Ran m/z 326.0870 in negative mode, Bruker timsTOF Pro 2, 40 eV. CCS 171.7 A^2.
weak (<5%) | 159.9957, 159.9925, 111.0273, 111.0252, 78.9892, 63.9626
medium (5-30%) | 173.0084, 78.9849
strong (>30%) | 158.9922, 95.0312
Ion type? [M-H]-. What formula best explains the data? C15H18FNO4S. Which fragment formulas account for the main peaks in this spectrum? 173.0084 C7H6FO2S-; 158.9922 C6H4FO2S-; 95.0312 C6H4F-; 78.9849 CH3O2S-. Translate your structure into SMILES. Fc1ccc(S(=O)(=O)CCNC(=O)C2CC23CCOC3)cc1. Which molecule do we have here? N-[2-(4-fluorobenzenesulfonyl)ethyl]-5-oxaspiro[2.4]heptane-1-carboxamide.
